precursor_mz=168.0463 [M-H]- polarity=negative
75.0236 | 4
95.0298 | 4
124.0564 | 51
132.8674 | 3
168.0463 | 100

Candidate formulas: C8H8FNO2 (-2.0 ppm), C3H9ClFN5 (+3.1 ppm), C11H7NO (+4.8 ppm). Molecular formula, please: C8H8FNO2. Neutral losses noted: CO2 (carbon dioxide) to 124.0564. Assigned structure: O=C(O)CNc1cccc(F)c1. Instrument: Orbitrap ID-X. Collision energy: NCE 20/30/60 merged.
